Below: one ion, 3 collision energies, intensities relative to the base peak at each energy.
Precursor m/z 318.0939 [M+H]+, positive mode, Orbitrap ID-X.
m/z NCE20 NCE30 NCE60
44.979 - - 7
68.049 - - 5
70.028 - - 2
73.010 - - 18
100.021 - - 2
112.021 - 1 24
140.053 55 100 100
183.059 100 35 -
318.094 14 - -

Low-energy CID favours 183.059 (C8H11N2OS+), whereas high-energy CID favours 140.053 (C7H10NS+).
- Which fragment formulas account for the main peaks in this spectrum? 183.059 C8H11N2OS+, 140.053 C7H10NS+, 112.021 C5H6NS+, 73.010 C3H5S+
- Deduce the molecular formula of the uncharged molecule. C12H19N3O3S2
- Compound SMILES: CCC(NC(=O)N1CCS(=O)(=O)CC1)c1nc(C)cs1
